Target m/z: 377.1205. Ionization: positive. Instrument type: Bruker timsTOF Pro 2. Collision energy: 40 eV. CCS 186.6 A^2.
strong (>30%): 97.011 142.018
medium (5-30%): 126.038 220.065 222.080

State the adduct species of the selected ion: [M+H]+
Top-ranked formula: C18H21ClN4OS
Proposed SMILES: CC(=O)N(Cc1ccsc1)C1CC12CCN(c1ncc(Cl)cn1)CC2
